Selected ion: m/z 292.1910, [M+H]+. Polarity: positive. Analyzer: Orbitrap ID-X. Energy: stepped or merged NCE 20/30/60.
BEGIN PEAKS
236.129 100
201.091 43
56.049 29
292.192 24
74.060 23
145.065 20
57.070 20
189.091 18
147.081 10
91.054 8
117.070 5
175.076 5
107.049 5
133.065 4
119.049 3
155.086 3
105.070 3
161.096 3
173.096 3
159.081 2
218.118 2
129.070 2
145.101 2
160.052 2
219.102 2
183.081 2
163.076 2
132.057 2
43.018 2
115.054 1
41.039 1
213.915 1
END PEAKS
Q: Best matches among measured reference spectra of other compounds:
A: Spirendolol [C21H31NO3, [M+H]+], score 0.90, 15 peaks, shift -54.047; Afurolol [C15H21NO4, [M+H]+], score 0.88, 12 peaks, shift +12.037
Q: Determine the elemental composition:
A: C17H25NO3
Q: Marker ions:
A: 91.054 = benzyl/tropylium; 57.070 = butyl cation
Q: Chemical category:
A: Benzenoids > Tetralins
Q: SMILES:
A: CC(C)(C)NCC(O)COc1cccc2c1CCCC2=O
Q: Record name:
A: Levobunolol
